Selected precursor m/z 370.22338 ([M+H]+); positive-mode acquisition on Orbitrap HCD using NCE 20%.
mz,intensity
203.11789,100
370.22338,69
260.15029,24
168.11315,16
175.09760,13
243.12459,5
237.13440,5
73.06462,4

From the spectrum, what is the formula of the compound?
C20H27N5O2
Proposed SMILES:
CC(CC(=O)NCc1cccnc1-n1ccnc1)NC(=O)C1CCCCC1
